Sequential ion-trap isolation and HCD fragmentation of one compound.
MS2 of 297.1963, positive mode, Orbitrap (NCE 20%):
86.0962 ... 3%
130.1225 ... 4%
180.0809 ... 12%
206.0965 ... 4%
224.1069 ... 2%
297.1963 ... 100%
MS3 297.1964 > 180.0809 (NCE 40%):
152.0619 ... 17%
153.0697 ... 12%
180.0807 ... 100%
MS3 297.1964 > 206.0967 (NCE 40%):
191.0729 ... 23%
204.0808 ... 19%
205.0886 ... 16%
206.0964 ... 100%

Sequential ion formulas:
C19H25N2O+ -(C6H15NO)-> C13H10N+
C19H25N2O+ -(C4H13NO)-> C15H12N+
1. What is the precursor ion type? [M+H]+
2. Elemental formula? C19H24N2O
3. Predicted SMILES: CCN(CC)CC(O)Cn1c2ccccc2c2ccccc21
